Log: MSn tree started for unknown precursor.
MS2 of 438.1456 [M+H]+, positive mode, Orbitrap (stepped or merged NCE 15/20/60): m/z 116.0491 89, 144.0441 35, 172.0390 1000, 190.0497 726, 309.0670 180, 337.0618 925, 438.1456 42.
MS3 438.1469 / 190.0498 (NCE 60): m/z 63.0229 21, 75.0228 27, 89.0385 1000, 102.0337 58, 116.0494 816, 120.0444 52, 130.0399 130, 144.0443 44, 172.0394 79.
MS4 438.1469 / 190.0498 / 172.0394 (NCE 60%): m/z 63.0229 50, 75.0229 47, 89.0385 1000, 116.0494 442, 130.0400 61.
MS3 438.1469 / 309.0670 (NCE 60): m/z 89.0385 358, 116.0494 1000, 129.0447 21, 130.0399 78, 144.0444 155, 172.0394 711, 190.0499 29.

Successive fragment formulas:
C23H21FN3O5+, minus C6H11NO2 gives C17H10FN2O3+
Provide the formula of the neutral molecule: C23H20FN3O5
Putative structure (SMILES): C(=O)(Cn1c(=O)n(-c2ccc(F)cc2)c(=O)c2oc3ccccc3c21)NCC1CCCO1
